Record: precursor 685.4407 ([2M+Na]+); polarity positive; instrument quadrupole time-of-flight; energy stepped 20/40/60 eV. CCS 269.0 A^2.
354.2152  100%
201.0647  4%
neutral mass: 331.2260
formula: C19H29N3O2
fragments: 354.2152 C19H29N3NaO2+; 201.0647 C11H9N2O2+
smiles: Cc1ccc(CNC(=O)NC2CCCCC23CCCC3)c(=O)n1C
